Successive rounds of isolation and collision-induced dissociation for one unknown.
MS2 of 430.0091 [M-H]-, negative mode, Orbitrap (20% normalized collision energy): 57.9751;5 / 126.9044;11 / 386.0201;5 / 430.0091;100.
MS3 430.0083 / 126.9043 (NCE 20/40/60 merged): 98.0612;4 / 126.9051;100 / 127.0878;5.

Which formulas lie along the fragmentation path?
C15H17IN3O2S-, minus C15H17N3O2S gives I-
Question: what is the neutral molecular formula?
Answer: C15H18IN3O2S
Question: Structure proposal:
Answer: Ic1cc(C(=O)NC(=S)N2CCNC(=O)C2CC)ccc1C
Question: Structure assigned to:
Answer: N-(2-ethyl-3-oxopiperazine-1-carbonothioyl)-3-iodo-4-methylbenzamide
